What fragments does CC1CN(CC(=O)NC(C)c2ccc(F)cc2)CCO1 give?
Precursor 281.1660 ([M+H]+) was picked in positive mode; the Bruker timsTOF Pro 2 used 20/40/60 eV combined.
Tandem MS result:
(70.0653,3) <C4H8N+>,
(77.0387,22) <C6H5+>,
(84.0810,6) <C5H10N+>,
(96.0811,4) <C6H10N+>,
(97.0452,2) <C6H6F+>,
(99.0679,3) <C5H9NO+>,
(102.0463,2) <C8H6+>,
(103.0546,58) <C8H7+>,
(114.0918,100) <C6H12NO+>,
(123.0610,94) <C8H8F+>,
(159.1135,26) <C7H15N2O2+>,
(281.1664,39) <C15H22FN2O2+>
Ion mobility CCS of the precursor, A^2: 169.5
